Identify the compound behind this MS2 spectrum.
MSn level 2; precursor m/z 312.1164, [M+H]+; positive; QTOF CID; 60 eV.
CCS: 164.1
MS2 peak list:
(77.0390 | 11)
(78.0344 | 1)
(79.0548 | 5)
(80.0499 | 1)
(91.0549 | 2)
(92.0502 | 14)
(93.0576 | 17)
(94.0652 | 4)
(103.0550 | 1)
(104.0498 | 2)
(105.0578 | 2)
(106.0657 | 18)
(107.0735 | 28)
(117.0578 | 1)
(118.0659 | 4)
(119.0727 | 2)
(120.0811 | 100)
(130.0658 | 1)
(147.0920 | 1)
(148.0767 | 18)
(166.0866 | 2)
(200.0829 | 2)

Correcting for [M+H]+, the parent compound comes out at 312.1164 - 1.0073 = 311.1091 Da.
Of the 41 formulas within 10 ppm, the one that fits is C14H15F2N3O3 (+3.1 ppm, RDBE 8).
Major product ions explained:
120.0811 C8H10N+, loss of C6H6F2N2O3
107.0735 C7H9N+, loss of C7H7F2N2O3
106.0657 C7H8N+, loss of C7H8F2N2O3
94.0652 C6H8N+, loss of C8H8F2N2O3
93.0576 C6H7N+, loss of C8H9F2N2O3
77.0390 C6H5+, loss of C8H11F2N3O3
Give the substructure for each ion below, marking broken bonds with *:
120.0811 *CCc1cncc(C)c1
107.0735 *Cc1cncc(C)c1
106.0657 *Cc1cncc(C)c1
94.0652 *c1cncc(C)c1
We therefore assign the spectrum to FC(F)Oc1noc(C)c1NC(=O)CCc1cncc(C)c1, a compound of formula C14H15F2N3O3.
